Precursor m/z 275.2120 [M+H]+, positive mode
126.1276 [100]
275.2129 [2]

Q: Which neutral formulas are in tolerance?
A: C17H26N2O (+0.8 ppm), C14H27FN2O2 (-3.4 ppm)
Q: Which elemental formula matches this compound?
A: C17H26N2O
Q: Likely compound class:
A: Amino acids, peptides, and analogues
Q: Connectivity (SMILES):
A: CCCN1CCCCC1C(=O)Nc1c(C)cccc1C
Q: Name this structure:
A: Ropivacaine
Q: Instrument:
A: Orbitrap ID-X
Q: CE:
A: 30% (normalized)
